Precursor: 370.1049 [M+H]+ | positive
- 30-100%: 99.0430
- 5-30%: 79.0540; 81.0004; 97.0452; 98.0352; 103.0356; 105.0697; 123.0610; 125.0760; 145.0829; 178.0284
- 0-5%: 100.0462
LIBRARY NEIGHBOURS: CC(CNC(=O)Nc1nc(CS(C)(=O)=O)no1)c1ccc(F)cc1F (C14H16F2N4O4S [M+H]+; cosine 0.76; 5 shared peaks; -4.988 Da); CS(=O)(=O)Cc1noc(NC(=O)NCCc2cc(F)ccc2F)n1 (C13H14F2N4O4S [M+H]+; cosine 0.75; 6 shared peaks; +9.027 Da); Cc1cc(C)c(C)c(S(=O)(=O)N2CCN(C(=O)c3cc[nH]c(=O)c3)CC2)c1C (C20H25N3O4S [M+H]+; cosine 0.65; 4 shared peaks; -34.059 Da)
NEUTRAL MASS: 369.0970
FORMULA: C13H18F3N3O4S
FRAGMENTS: 178.0284 C4H8N3O3S+, 145.0829 C8H11F2+, 125.0760 C8H10F+, 97.0452 C6H6F+, 81.0004 CH5O2S+
GROUPS: amide, sulfone, trifluoromethyl
NAME: N-[3-(methanesulfonylmethyl)-1,2,4-oxadiazol-5-yl]-2-[4-(trifluoromethyl)cyclohexyl]acetamide
SMILES: CS(=O)(=O)Cc1noc(NC(=O)CC2CCC(C(F)(F)F)CC2)n1
INSTRUMENT: Bruker timsTOF Pro 2
COLLISION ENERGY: 60 eV
CCS: 184.3
